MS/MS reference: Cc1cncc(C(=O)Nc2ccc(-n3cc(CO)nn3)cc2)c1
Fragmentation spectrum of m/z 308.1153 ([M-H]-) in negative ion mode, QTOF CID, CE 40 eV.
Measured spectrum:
 Product m/z     Relative   Annotation
--------------------------------------
      92.051         65.8       C6H6N-
     130.053          5.2
     133.041         35.1     C7H5N2O-
     143.024         11.5
     144.045         11.9
     157.041        100.0     C9H5N2O-
     159.057         14.6     C9H7N2O-
     160.065          6.3
     169.040          4.5
     187.051         56.3
     236.081         13.4
     250.094          6.7
Collision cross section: 181.4
